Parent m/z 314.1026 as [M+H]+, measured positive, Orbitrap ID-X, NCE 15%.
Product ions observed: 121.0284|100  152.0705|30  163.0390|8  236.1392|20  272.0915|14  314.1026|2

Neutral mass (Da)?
313.0950
Formula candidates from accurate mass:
C9H17ClFN5O4 (0.0 ppm), C17H15NO5 (+1.0 ppm), C10H15N7O3S (-1.2 ppm); 21 CHNOPSFCl formulas within 5 ppm
Which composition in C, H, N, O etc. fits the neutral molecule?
C17H15NO5
Interpreted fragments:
272.0915 C15H14NO4+, 152.0705 C8H10NO2+, 121.0284 C7H5O2+
Calc. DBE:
11
So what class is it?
Depsides and depsidones
Groups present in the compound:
ester; amide; benzene ring
Give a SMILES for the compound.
CC(=O)Nc1ccc(OC(=O)c2ccccc2OC(C)=O)cc1
Chemical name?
Benorilate
